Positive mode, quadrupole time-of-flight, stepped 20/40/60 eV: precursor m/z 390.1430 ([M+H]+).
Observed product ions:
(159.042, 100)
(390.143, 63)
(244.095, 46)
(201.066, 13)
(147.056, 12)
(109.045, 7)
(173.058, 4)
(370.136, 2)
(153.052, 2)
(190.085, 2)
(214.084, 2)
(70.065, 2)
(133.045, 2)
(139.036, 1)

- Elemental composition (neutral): C20H18F3N3O2
- Putative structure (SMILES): CN(Cc1ccc(C(F)(F)F)cc1)C(=O)CCn1cnc2ccccc2c1=O
